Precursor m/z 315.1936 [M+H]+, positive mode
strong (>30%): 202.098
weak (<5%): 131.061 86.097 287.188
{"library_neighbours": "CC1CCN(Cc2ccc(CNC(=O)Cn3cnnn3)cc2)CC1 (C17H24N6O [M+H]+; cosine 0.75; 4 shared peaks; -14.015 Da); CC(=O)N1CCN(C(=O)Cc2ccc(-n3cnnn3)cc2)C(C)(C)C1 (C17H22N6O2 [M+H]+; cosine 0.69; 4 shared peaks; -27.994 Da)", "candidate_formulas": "C15H26F4O2 (-1.8 ppm), C18H25F3O (+1.8 ppm), C16H22N6O (+2.6 ppm), C12H27FN2O6 (+3.2 ppm), C13H28F2N2O2S (+7.5 ppm); 23 CHNOPSFCl formulas within 10 ppm", "formula": "C16H22N6O", "precursor_ion": "C16H23N6O+", "fragments": "86.097 C5H12N+", "name": "N-{2-[cyclopropyl(ethyl)amino]ethyl}-2-[4-(1H-1,2,3,4-tetrazol-1-yl)phenyl]acetamide", "smiles": "CCN(CCNC(=O)Cc1ccc(-n2cnnn2)cc1)C1CC1", "instrument": "Bruker timsTOF Pro 2", "collision_energy": "20 eV", "ccs": "182.3"}
